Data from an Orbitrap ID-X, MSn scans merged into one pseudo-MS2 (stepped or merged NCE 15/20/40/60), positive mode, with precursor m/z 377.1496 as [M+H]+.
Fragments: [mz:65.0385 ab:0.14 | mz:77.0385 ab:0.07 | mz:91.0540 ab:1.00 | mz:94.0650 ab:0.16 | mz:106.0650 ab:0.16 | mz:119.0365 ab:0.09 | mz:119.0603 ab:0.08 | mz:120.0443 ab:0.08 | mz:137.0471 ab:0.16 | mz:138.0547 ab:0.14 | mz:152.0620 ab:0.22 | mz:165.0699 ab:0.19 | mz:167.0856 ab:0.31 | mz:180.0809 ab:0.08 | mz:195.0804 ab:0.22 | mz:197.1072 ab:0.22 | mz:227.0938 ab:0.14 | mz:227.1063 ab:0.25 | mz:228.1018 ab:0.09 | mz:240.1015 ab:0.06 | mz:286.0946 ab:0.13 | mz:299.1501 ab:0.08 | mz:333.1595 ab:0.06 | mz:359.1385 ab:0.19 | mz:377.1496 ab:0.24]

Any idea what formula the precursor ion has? C22H21N2O4+
Loss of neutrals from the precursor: H2O (water) to 359.1385
What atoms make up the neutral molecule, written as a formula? C22H20N2O4
Structural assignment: COc1cccc(C=NNc2ccccc2C(=O)O)c1OCc1ccccc1
